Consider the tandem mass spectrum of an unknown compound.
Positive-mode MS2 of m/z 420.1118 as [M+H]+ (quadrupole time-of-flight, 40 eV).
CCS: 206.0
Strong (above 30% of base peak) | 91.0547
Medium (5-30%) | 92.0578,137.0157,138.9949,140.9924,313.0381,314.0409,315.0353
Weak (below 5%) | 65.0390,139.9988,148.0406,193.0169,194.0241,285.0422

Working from [M+H]+: M = 420.1118 - 1.0073 = 419.1045 Da.
Against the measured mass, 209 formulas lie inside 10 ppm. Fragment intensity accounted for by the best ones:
C13H21N7O5S2 -0.1 ppm, 97%
C10H17ClF3N9O4 +0.3 ppm, 97%
C19H19FN3O5P -0.3 ppm, 97%
C20H19ClFN3O4 -0.7 ppm, 100%
C23H18ClN3O3 +2.0 ppm, 97%
No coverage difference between C23H18ClN3O3 and C20H19ClFN3O4 was observed; formula = C23H18ClN3O3 (+2.0 ppm, RDBE 16).
Fragments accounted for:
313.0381 C16H10ClN2O3+, loss of C7H9N
193.0169 C9H6ClN2O+, loss of C14H13NO2
91.0547 C7H7+, loss of C16H12ClN3O3; benzyl/tropylium
Answer: C23H18ClN3O3, O=C(NCc1ccccc1)c1cccc(OCc2nnc(-c3ccc(Cl)cc3)o2)c1
